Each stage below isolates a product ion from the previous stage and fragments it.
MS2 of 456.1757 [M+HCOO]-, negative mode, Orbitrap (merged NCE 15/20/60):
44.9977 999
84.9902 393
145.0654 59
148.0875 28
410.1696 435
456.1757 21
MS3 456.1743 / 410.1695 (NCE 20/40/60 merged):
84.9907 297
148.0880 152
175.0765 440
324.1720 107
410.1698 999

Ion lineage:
C21H25F3N3O5-, minus CH2O2 gives C20H23F3N3O3-
Formula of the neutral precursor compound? C20H24F3N3O3
Output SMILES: Cc1c(CCC(=O)NC2(c3cccc(OC(F)(F)F)c3)CCOCC2)cnn1C
